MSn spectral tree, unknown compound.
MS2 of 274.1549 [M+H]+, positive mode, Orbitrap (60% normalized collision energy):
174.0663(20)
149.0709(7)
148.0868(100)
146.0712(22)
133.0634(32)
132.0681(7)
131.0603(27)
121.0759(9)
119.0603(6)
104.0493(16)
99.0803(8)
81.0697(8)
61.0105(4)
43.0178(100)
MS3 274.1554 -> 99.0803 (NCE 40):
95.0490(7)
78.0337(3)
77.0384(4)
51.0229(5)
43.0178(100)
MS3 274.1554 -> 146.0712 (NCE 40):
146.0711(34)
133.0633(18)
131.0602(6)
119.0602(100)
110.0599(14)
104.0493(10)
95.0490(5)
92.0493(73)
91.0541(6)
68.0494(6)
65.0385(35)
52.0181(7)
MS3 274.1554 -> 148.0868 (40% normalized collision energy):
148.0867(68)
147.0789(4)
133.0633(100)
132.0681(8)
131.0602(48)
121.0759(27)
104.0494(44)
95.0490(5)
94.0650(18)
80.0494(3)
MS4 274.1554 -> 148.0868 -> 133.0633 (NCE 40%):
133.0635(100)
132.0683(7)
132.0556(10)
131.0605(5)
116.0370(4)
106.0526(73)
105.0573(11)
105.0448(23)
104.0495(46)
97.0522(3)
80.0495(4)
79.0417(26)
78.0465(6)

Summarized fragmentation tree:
C15H20N3O2+ -(C9H9N3O)-> C6H11O+
C15H20N3O2+ -(C7H12O2)-> C8H8N3+
C15H20N3O2+ -(C7H10O2)-> C8H10N3+ -(CH3)-> C7H7N3+
1. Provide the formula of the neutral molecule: C15H19N3O2
2. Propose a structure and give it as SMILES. Cc1cc(NC(=O)C2OC(C)CC2C)cc2[nH]ncc12
